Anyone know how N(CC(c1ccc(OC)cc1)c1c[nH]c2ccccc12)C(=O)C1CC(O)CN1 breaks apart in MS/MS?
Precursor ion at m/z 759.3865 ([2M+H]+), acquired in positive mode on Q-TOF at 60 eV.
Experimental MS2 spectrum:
peak 68.0500 0.06; peak 86.0602 1.00; peak 150.0918 0.58; peak 159.0916 0.03; peak 178.0869 0.06; peak 250.1217 0.11; peak 263.1391 0.60
Collision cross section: 275.5
